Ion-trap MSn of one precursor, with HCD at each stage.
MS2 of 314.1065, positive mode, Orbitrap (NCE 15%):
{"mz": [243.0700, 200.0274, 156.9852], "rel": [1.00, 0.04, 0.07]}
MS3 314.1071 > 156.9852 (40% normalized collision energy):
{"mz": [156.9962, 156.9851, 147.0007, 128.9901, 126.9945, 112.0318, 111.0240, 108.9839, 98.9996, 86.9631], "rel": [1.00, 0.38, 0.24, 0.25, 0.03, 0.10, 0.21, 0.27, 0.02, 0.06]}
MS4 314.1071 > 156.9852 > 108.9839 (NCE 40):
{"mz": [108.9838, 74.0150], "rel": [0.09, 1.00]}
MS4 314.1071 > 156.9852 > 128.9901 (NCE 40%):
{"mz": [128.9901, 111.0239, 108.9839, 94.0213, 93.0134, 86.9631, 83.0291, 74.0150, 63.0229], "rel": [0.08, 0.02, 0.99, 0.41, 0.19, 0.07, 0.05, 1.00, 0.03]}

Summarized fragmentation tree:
C14H18ClFN3O2+ -(C7H15N3O)-> C7H3ClFO+ -(CHFO)-> C6H2Cl+
C14H18ClFN3O2+ -(C7H15N3O)-> C7H3ClFO+ -(CO)-> C6H3ClF+
1. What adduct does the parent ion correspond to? [M+H]+
2. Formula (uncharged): C14H17ClFN3O2
3. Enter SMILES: C(=O)(NCC)N1CCN(C(=O)c2cc(Cl)ccc2F)CC1
